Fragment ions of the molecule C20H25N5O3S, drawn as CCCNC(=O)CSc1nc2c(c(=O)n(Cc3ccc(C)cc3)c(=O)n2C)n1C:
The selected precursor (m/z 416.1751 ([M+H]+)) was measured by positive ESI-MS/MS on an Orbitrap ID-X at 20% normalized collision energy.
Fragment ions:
30-100%: m/z 416.174 [C20H26N5O3S+], 357.101 [C17H17N4O3S+]
5-30%: m/z 324.112 [C13H18N5O3S+], 312.112 [C12H18N5O3S+], 105.070 [C8H9+], 315.091 [C15H15N4O2S+], 79.021
